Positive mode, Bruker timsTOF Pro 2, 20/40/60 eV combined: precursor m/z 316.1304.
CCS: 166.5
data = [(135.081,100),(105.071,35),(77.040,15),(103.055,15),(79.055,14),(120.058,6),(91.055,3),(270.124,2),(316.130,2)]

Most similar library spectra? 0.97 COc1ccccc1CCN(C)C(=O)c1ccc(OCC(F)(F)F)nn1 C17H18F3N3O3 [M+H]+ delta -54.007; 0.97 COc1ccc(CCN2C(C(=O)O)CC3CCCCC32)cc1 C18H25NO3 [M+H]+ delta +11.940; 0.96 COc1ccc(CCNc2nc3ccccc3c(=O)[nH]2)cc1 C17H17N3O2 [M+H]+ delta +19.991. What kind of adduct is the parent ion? [M+H]+. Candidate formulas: C10H19F2N3O6 (-3.4 ppm), C16H17N3O4 (+3.9 ppm), C16H18ClN5 (-6.2 ppm), C17H18FN3S (+8.2 ppm), C10H26N3O2PS2 (+8.6 ppm); 43 CHNOPSFCl formulas within 10 ppm. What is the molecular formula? C16H17N3O4. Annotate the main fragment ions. 135.081 C9H11O+, 120.058 C6H6N3+, 105.071 C8H9+, 103.055 C8H7+, 91.055 C7H7+, 79.055 C6H7+, 77.040 C6H5+. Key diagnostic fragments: 91.055 = benzyl/tropylium, 77.040 = phenyl. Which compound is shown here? 5-{[2-(2-methoxyphenyl)ethyl](methyl)carbamoyl}pyrazine-2-carboxylic acid. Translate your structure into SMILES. COc1ccccc1CCN(C)C(=O)c1cnc(C(=O)O)cn1.
